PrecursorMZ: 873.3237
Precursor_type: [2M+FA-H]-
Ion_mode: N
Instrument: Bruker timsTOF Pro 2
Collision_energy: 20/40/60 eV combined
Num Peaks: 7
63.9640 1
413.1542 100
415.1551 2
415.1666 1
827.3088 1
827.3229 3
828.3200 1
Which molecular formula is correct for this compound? C22H26N2O4S
What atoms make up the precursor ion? C45H53N4O10S2-
Annotated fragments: 413.1542 C22H25N2O4S-
Give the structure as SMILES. CC(C)c1ccc2c(c1)C1(CCO2)CC1C(=O)NCc1ccc(S(N)(=O)=O)cc1
